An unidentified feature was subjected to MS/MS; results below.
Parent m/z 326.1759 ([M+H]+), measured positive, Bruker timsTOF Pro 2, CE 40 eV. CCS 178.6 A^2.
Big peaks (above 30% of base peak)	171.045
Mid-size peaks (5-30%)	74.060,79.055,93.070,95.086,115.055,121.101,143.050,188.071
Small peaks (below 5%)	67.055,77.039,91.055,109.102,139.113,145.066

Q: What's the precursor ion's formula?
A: C20H24NO3+
Q: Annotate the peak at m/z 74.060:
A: C3H8NO+
Q: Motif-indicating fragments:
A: 77.039 = phenyl
Q: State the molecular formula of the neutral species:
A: C20H23NO3
Q: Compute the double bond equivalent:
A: 10
Q: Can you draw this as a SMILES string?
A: O=C(NC1CCOC2(CCCC2)C1)c1ccc2ccccc2c1O
